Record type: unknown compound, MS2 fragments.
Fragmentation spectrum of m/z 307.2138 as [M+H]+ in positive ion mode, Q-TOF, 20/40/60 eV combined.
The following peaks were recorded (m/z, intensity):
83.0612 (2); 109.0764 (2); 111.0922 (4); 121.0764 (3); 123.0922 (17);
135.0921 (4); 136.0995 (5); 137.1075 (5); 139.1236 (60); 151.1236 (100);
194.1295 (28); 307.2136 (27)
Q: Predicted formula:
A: C16H26N4O2
Q: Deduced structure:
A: CCc1nn(C)c(CC)c1CNC(=O)NC1CC2CCC1O2
